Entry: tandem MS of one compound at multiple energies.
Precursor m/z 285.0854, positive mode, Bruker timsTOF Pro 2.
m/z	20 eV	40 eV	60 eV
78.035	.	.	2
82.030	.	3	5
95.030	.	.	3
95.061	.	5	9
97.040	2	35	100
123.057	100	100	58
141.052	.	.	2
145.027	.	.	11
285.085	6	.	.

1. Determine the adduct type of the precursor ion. [M+H]+
2. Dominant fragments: 145.027 C7H4F3+
3. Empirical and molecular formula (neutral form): C13H11F3N2O2
4. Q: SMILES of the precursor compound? c1cc(OCCn2ncccc2=O)ccc1C(F)(F)F
5. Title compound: 2-{2-[4-(trifluoromethyl)phenoxy]ethyl}-2,3-dihydropyridazin-3-one
